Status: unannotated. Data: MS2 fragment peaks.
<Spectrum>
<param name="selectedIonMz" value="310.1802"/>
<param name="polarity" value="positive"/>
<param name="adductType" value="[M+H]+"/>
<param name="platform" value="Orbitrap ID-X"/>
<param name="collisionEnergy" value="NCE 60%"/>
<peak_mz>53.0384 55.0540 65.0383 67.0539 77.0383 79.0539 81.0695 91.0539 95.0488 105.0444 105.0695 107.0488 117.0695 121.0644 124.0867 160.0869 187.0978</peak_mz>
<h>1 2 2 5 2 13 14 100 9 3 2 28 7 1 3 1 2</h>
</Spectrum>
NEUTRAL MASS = 309.1729
PRECURSOR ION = C20H24NO2+
FRAGMENTS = 107.0488 C7H7O+; 95.0488 C6H7O+; 91.0539 C7H7+; 81.0695 C6H9+; 79.0539 C6H7+
DIAGNOSTIC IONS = 77.0383 = phenyl
FORMULA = C20H23NO2
RDBE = 10
GROUPS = amide; benzene ring
SMILES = O=C(COc1ccccc1)NCC1(c2ccccc2)CCCC1
NAME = 2-phenoxy-N-[(1-phenylcyclopentyl)methyl]acetamide
